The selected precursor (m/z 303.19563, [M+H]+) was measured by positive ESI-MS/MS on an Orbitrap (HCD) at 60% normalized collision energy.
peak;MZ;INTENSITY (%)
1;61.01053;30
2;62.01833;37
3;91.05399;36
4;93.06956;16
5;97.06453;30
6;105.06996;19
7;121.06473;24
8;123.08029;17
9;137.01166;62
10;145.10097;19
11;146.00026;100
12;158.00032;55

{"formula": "C19H26O3", "fragments": "121.06473 C8H9O+, 97.06453 C6H9O+, 91.05399 C7H7+"}
